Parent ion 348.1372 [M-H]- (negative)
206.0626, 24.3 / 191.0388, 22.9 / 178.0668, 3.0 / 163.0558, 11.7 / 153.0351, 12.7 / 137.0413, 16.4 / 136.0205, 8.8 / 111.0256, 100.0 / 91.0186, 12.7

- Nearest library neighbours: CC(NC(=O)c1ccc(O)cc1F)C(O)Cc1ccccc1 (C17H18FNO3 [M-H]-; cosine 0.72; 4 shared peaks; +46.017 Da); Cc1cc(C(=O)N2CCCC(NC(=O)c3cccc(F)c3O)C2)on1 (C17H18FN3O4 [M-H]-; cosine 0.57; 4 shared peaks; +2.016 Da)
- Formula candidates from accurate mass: C17H20FN3O4 (+2.0 ppm), C15H25FNO5P (-2.8 ppm), C13H22F2N5O2P (-9.9 ppm); 63 CHNOPSFCl formulas within 10 ppm
- Anyone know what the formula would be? C17H20FN3O4
- Precursor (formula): C17H19FN3O4-
- Structural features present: amide, phenol, benzene ring, aryl fluoride
- Putative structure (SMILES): CC(C)c1noc(C2(NC(=O)c3cccc(F)c3O)CCOCC2)n1
- Instrument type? Bruker timsTOF Pro 2
- CE: 60 eV
- Collision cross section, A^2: 185.1
